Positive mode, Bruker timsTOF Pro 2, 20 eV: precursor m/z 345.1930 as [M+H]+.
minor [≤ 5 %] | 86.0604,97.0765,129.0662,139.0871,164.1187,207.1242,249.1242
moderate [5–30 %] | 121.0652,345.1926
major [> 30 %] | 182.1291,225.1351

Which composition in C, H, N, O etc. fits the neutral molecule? C18H24N4O3. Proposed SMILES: CCn1cc(C2CN(C(=O)NC(C)c3cccc(O)c3)CCO2)cn1. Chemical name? 2-(1-ethyl-1H-pyrazol-4-yl)-N-[(1R)-1-(3-hydroxyphenyl)ethyl]morpholine-4-carboxamide.
